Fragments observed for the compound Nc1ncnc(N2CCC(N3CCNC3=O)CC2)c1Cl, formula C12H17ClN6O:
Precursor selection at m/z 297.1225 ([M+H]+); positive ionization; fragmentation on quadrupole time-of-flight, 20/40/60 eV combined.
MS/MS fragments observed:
S (30-100%) | 157.028 [C5H6ClN4+], 297.123 [C12H18ClN6O+], 211.075 [C9H12ClN4+]
M (5-30%) | 125.071 [C6H9N2O+], 183.044 [C7H8ClN4+], 100.990
W (0-5%) | 153.103 [C8H13N2O+], 147.067 [C7H7N4+]
Ion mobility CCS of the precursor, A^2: 161.2
